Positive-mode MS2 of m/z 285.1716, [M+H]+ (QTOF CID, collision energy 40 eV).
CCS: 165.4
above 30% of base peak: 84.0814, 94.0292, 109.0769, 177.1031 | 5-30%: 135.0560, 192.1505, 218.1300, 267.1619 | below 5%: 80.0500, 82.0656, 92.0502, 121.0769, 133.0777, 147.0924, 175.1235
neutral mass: 284.1637
precursor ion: C16H21N4O+
fragments: 177.1031 C10H13N2O+; 109.0769 C6H9N2+; 84.0814 C5H10N+
formula: C16H20N4O
rdbe: 9
groups: amide; pyridine; pyrrolidine
smiles: Cc1cccc(NCC2CCCN2C(=O)c2ccc[nH]2)n1
